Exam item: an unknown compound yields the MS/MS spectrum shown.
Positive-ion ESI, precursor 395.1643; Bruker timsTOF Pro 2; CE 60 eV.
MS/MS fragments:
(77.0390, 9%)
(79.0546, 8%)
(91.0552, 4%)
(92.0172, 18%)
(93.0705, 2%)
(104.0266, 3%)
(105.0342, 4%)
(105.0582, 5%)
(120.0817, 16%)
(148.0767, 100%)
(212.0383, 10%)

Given [M+H]+, one obtains M = 395.1643 - 1.0073 = 394.1570 Da.
Exam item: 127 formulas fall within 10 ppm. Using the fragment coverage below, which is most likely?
C18H24FN4O3P 0.0 ppm, 100%
C12H26N8O3S2 +0.2 ppm, 100%
C17H20F2N6O3 +1.3 ppm, 100%
C20H22N6OS -1.4 ppm, 100%
C19H26N2O5S +2.0 ppm, 100%
In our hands C19H26N2O5S and C12H26N8O3S2 covered the product ions equally; we went with C19H26N2O5S (+2.0 ppm, RDBE 8).
Product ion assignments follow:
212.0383 C9H10NO3S+, loss of C10H17NO2
148.0767 C9H10NO+, loss of C10H17NO4S
120.0817 C8H10N+, loss of C11H17NO5S
105.0582 C7H7N+, loss of C12H20NO5S
105.0342 C7H5O+, loss of C12H22N2O4S; benzoyl
92.0172 C2H6NOS+, loss of C17H21NO4
91.0552 C7H7+, loss of C12H20N2O5S
79.0546 C6H7+, loss of C13H20N2O5S
77.0390 C6H5+, loss of C13H22N2O5S; phenyl
Product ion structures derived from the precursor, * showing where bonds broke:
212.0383 *C(=O)c1ccc(S(=O)(=O)N(C)C)cc1
120.0817 *C1CC2CCCCC2N1*
105.0342 *C(=O)c1ccc(*)cc1
77.0390 *c1ccc(*)cc1
The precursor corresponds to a C19H26N2O5S species with structure COC(=O)C1CC2CCCCC2N1C(=O)c1ccc(S(=O)(=O)N(C)C)cc1.
